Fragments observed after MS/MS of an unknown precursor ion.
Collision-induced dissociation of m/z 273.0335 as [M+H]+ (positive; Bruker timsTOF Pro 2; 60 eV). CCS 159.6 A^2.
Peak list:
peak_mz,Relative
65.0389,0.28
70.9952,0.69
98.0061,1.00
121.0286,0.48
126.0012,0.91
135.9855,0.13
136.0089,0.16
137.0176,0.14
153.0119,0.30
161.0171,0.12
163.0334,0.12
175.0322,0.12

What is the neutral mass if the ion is [M+H]+? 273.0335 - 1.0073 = 272.0262 Da.
There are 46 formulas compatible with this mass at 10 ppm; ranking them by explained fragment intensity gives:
C10H9FN2O4S -1.8 ppm, 100%
C13H8N2O3S +2.4 ppm, 100%
C7H9N6O2PS +6.2 ppm, 100%
Equal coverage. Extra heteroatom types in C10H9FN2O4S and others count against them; C13H8N2O3S stands (+2.4 ppm, RDBE 11).
Fragment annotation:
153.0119 C6H5N2OS+, loss of C7H4O2
137.0176 C6H5N2S+, loss of C7H4O3
136.0089 C6H4N2S+, loss of C7H5O3
121.0286 C7H5O2+, loss of C6H4N2OS
65.0389 C5H5+, loss of C8H4N2O3S
Taken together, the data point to c1nc(Oc2ccc3c(c2)OCO3)c2sccc2n1 (C13H8N2O3S).
